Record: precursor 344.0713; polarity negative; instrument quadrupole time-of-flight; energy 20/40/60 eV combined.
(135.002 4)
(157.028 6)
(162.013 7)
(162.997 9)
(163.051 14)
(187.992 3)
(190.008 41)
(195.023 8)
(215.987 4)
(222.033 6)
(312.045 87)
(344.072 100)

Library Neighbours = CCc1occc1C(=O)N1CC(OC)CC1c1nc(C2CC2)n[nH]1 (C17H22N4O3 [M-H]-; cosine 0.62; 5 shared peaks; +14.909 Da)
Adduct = [M-H]-
Neutral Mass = 345.0783
Formula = C16H15N3O4S
Fragments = 312.045 C15H10N3O3S-; 222.033 C9H8N3O2S-; 215.987 C9H2N3O2S-; 195.023 C8H7N2O2S-; 190.008 C8H4N3OS-; 187.992 C8H2N3OS-; 162.997 C7H3N2OS-; 162.013 C7H4N3S-
Smiles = CCc1occc1C(=O)Nc1nc(-c2c[nH]c(C(=O)OC)c2)cs1
